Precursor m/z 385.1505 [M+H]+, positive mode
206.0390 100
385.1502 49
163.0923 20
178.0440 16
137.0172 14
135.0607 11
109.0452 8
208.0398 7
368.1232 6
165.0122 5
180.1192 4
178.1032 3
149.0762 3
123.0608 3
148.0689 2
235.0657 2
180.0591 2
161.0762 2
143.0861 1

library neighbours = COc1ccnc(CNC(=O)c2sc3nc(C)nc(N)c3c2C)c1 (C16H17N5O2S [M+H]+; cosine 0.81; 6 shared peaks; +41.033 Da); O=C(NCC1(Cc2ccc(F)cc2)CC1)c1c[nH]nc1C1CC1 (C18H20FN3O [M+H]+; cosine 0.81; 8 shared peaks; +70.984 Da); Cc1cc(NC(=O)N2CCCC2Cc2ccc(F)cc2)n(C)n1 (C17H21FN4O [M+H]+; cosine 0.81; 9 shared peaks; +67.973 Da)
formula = C20H21FN4OS
neutral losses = H3N (ammonia) to 368.1232
smiles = Cc1nc(N)c2c(C)c(C(=O)N3CCC(C)(c4cccc(F)c4)C3)sc2n1
instrument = Bruker timsTOF Pro 2
collision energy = 40 eV
ccs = 195.4
